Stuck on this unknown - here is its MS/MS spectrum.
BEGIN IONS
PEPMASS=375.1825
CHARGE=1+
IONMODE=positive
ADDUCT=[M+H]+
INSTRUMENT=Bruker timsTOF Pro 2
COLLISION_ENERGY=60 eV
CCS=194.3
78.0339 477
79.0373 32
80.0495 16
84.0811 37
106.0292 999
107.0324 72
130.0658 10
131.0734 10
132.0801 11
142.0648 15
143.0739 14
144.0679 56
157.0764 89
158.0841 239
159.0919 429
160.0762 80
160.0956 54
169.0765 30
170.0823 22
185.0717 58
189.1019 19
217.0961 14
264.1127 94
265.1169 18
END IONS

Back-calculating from [M+H]+, 375.1825 - 1.0073 yields a neutral mass of 374.1752 Da.
A 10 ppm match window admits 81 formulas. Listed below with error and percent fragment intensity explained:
C19H23FN4O3 -0.5 ppm, 95%
C13H24FN8O2P +2.2 ppm, 95%
C22H22N4O2 +2.5 ppm, 95%
Tied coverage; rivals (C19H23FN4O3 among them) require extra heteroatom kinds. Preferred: C22H22N4O2, +2.5 ppm, RDBE 14.
Sub-formulas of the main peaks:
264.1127 C16H14N3O+, loss of C6H9NO
160.0762 C10H10NO+, loss of C12H13N3O
159.0919 C10H11N2+, loss of C12H12N2O2
158.0841 C10H10N2+, loss of C12H13N2O2
157.0764 C10H9N2+, loss of C12H14N2O2
106.0292 C6H4NO+, loss of C16H19N3O
78.0339 C5H4N+, loss of C17H19N3O2
In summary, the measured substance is Cc1ccc(NC(=O)C2CCCCN2C(=O)c2cccnc2)c2cccnc12, of composition C22H22N4O2.
